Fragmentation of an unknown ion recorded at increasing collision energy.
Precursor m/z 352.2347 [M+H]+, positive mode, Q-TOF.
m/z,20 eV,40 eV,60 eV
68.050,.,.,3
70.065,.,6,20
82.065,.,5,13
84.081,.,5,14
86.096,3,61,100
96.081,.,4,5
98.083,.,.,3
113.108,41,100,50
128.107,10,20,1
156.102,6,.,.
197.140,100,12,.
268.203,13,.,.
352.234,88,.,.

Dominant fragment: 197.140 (C9H17N4O+) at low energy, 86.096 (C5H12N+) at high energy.
1. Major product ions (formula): 268.203 C14H26N3O2+, 197.140 C9H17N4O+, 128.107 C7H14NO+, 113.108 C6H13N2+, 86.096 C5H12N+, 84.081 C5H10N+, 82.065 C5H8N+, 70.065 C4H8N+
2. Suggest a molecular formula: C17H29N5O3
3. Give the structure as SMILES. CC(=O)NC(CC(C)C)C(=O)N1CCCN(Cc2noc(C)n2)CC1
